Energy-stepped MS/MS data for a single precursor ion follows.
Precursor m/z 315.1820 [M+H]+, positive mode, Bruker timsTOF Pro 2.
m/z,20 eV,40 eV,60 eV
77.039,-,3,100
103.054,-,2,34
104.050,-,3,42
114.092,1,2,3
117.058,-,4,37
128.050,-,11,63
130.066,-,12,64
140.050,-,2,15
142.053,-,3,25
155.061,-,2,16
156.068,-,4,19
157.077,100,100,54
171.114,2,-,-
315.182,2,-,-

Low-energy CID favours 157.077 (C10H9N2+), whereas high-energy CID favours 77.039 (C6H5+).
What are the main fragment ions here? 157.077 C10H9N2+; 156.068 C10H8N2+; 155.061 C10H7N2+; 142.053 C9H6N2+; 140.050 C10H6N+; 128.050 C9H6N+; 117.058 C8H7N+; 104.050 C7H6N+. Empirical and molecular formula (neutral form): C17H22N4O2. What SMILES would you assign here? COCC1(C(N)=O)CCCN1Cc1cnn(-c2ccccc2)c1.
